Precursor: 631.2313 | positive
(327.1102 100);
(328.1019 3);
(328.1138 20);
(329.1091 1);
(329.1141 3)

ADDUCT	[2M+Na]+
FORMULA	C19H16N2O2
PRECURSOR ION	C38H32N4NaO4+
FRAGMENTS	327.1102 C19H16N2NaO2+
RDBE	13
INSTRUMENT	Bruker timsTOF Pro 2
COLLISION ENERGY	stepped 20/40/60 eV
CCS	265.6
